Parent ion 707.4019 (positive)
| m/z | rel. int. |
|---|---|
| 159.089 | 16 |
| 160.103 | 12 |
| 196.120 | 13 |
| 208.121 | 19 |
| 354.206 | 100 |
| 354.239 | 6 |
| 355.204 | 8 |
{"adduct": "[2M+H]+", "neutral_mass": "353.1964", "formula": "C18H23N7O", "fragments": "354.206 C18H24N7O+; 208.121 C9H14N5O+; 196.120 C8H14N5O+", "smiles": "CNC(=O)C1Cn2c(C)nnc2CN1CCc1nc2ccccc2n1C", "instrument": "Bruker timsTOF Pro 2", "collision_energy": "20/40/60 eV combined", "ccs": "259.3"}
